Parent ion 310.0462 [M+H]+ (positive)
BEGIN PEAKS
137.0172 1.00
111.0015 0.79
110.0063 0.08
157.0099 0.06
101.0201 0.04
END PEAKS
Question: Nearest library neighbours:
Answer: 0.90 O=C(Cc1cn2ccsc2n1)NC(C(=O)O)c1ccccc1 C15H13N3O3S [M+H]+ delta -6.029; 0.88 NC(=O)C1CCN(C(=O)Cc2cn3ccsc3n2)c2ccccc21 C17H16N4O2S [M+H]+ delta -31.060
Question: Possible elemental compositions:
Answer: C8H12F5N3S2 (-1.2 ppm), C7H8F5N3O5 (+1.7 ppm), C13H9F2N3O2S (+1.8 ppm), C9H13Cl2N5O3 (-2.0 ppm), C7H12Cl2F3N5O (+5.9 ppm); 67 CHNOPSFCl formulas within 10 ppm
Question: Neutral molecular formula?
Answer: C13H9F2N3O2S
Question: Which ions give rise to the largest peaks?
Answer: 157.0099 C7H3F2O2+; 137.0172 C6H5N2S+; 101.0201 C5H3F2+
Question: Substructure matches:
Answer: amide; phenol; benzene ring; imidazole; thiazole; aryl fluoride
Question: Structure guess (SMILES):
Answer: C(NC(=O)c1c(O)cc(F)cc1F)c1cn2ccsc2n1
Question: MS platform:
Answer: Bruker timsTOF Pro 2
Question: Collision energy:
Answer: 60 eV
Question: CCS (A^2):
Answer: 167.3
